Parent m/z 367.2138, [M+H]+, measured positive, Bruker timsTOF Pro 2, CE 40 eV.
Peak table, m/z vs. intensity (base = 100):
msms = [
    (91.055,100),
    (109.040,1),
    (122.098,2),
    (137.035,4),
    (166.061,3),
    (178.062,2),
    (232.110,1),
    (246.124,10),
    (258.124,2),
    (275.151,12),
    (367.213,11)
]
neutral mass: 366.2056
precursor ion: C21H27N4O2+
fragments: 275.151 C14H19N4O2+; 246.124 C13H16N3O2+; 166.061 C7H8N3O2+; 137.035 C6H5N2O2+; 91.055 C7H7+
neutral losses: C7H8 (toluene) to 275.151
diagnostic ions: 91.055 = benzyl/tropylium
formula: C21H26N4O2
rdbe: 11
groups: amide; methoxy; tertiary amine; benzene ring; piperidine; pyrrolidine
smiles: COc1ccc(C(=O)N2CCC3(CCN(Cc4ccccc4)C3)CC2)nn1
